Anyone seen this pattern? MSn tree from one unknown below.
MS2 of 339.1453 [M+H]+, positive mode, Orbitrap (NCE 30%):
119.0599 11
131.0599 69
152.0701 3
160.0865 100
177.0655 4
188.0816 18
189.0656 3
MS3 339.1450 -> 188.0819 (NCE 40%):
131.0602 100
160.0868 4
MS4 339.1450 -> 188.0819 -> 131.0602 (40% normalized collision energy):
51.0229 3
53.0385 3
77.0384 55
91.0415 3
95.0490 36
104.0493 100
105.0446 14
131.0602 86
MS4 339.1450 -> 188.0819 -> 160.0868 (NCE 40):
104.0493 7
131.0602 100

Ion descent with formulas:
C18H19N4O3+ -(C8H9NO2)-> C10H10N3O+ -(C2H3NO)-> C8H7N2+
C18H19N4O3+ -(C8H9NO2)-> C10H10N3O+ -(CO)-> C9H10N3+
{"formula": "C18H18N4O3", "smiles": "COC(=O)c1ccccc1NC(=O)CNCn1cnc2ccccc21"}
